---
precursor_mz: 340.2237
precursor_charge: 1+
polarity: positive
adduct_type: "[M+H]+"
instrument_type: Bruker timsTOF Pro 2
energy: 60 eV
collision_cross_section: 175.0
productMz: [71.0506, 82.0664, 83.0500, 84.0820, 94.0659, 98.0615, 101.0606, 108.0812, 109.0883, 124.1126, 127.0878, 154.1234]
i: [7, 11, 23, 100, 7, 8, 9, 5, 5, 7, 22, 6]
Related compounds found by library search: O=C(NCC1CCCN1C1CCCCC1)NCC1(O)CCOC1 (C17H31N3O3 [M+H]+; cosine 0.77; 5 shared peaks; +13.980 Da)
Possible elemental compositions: C17H35ClFNS (+0.4 ppm), C17H29N3O4 (+1.8 ppm), C18H30FN3S (+5.8 ppm), C16H32F2NO2P (+7.5 ppm), C12H27F2N7O2 (-8.9 ppm); 23 CHNOPSFCl formulas within 10 ppm
Suggest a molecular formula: C17H29N3O4
Write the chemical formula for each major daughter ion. 127.0878 C6H11N2O+, 101.0606 C5H9O2+, 98.0615 C5H8NO+, 94.0659 C6H8N+, 84.0820 C5H10N+, 83.0500 C5H7O+, 82.0664 C5H8N+, 71.0506 C4H7O+
Structure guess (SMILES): CC(=O)N1CCC(NC(=O)N2CC(C)(C)OC3(CCOC3)C2)CC1
